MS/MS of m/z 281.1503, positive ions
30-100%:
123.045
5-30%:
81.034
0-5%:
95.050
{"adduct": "[M+H]+", "candidate_formulas": "C14H26ClFS (+0.9 ppm), C14H20N2O4 (+2.6 ppm), C12H22F2N2OS (+3.3 ppm), C14H21ClN4 (-8.7 ppm), C11H24N2O4S (-9.5 ppm); 19 CHNOPSFCl formulas within 10 ppm", "formula": "C14H20N2O4", "fragments": "123.045 C7H7O2+, 95.050 C6H7O+, 81.034 C5H5O+", "smiles": "Cc1cc(C(=O)NCC(=O)NC2(C)CCOC2)c(C)o1", "instrument": "Bruker timsTOF Pro 2", "collision_energy": "60 eV", "ccs": "167.8"}
